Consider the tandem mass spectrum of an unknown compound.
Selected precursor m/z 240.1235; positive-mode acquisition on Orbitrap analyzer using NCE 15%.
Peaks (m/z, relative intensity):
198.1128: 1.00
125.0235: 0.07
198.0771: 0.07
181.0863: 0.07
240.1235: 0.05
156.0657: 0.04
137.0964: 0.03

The [M+H]+ assignment implies a neutral mass of 240.1235 - 1.0073 = 239.1162 Da.
Searched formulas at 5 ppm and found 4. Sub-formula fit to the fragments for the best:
C12H17NO4 +1.9 ppm, 95%
C9H18FNO5 -2.8 ppm, 5%
C10H19F2NOS +2.9 ppm, 93%
C13H13N5 -3.6 ppm, 0%
Final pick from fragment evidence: C12H17NO4, at +1.9 ppm, RDBE 5.
Consistent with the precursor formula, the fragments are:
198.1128 C10H16NO3+, loss of ketene (C2H2O)
198.0771 C9H12NO4+, loss of propene (C3H6)
181.0863 C10H13O3+, loss of C2H5NO
156.0657 C7H10NO3+, loss of C5H8O
125.0235 C6H5O3+, loss of C6H13NO
Portions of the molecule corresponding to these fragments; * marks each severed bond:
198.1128 *NC(c1cc(OC)cc(=O)o1)C(C)C
198.0771 *C(NC(C)=O)c1cc(OC)cc(=O)o1
181.0863 *C(c1cc(OC)cc(=O)o1)C(C)C
156.0657 *NC(*)c1cc(OC)cc(=O)o1
Identification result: Campyrone C (C12H17NO4) with SMILES COc1cc(C(NC(C)=O)C(C)C)oc(=O)c1.
NP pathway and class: Polyketides > Cyclic polyketides > 2-pyrone derivatives
